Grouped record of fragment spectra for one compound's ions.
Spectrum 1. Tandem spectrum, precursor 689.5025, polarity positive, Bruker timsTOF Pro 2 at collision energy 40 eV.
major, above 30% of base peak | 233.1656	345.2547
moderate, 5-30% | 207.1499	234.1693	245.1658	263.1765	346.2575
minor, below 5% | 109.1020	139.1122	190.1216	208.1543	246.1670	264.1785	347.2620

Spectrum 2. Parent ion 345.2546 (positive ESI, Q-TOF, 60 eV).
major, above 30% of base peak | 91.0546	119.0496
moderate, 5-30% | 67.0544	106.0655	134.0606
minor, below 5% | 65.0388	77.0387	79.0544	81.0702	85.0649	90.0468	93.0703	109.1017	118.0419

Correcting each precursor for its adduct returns 344.2476 from 689.5025 as [2M+H]+, 344.2473 from 345.2546 as [M+H]+.
Q: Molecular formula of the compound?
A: C21H32N2O2
Q: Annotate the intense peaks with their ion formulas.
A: from the [2M+H]+ precursor, 345.2547 C21H33N2O2+, 263.1765 C15H23N2O2+, 245.1658 C15H21N2O+, 233.1656 C14H21N2O+, 207.1499 C12H19N2O+
Q: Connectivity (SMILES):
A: CCC(C)NC(=O)c1cccc(CNC2CCOC3(CCCC3)C2)c1
Q: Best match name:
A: N-(butan-2-yl)-3-[({6-oxaspiro[4.5]decan-9-yl}amino)methyl]benzamide
